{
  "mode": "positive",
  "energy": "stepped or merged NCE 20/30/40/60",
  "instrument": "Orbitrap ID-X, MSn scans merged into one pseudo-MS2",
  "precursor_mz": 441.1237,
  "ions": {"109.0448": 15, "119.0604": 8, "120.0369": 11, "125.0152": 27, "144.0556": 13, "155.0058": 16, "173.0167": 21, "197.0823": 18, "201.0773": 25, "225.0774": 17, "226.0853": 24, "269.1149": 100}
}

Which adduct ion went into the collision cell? [M+H]+
Neutral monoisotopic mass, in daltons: 440.1164
Which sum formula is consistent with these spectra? C21H18ClFN6O2
MS2 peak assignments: 269.1149 C13H13N6O+, 201.0773 C10H9N4O+, 125.0152 C7H6Cl+
Which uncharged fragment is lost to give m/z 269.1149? C8H6ClFO
Marker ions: 125.0152 = chlorobenzyl, 109.0448 = fluorobenzyl
Name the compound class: Diazines / Pyrimidines and pyrimidine derivatives
SMILES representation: c1cc(-c2ccn(C(CO)c3ccc(Cl)c(F)c3)c(=O)c2)nc(Nc2ccnn2C)n1
Name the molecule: Ravoxertinib
